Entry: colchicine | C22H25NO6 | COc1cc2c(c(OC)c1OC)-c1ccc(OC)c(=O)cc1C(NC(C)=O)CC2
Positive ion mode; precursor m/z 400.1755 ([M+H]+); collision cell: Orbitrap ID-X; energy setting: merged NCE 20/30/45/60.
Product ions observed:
Tall, over 30%: [400.1759]
Medium, 5 to 30%: [310.1186 295.0968 282.1252 267.1016]
Short, up to 5%: [358.1648 341.1389 328.1186 311.0913 300.1236 285.1126 283.0969 281.1179 278.0939 252.0777 251.0702 241.0862 239.1068 235.0758 163.0390]
